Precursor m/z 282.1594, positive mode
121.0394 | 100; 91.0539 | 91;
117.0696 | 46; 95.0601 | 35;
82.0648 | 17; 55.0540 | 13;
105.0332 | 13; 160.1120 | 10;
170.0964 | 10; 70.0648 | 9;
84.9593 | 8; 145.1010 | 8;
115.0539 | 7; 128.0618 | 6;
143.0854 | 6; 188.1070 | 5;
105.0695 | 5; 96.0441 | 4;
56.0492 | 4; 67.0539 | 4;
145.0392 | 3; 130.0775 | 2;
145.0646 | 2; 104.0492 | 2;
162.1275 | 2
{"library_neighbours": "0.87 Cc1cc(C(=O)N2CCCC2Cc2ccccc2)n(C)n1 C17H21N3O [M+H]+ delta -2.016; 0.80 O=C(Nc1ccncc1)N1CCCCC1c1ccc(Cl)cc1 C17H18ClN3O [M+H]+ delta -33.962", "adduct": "[M+H]+", "neutral_mass": "281.1528", "candidate_formulas": "C9H23N5O3S (-0.1 ppm), C17H19N3O (-2.4 ppm), C9H21ClFN7 (-3.5 ppm); 6 CHNOPSFCl formulas within 5 ppm", "formula": "C17H19N3O", "groups": "urea, benzene ring, pyridine, piperidine", "smiles": "O=C(Nc1ccncc1)N1CCCCC1c1ccccc1", "instrument": "Orbitrap ID-X", "collision_energy": "NCE 60"}
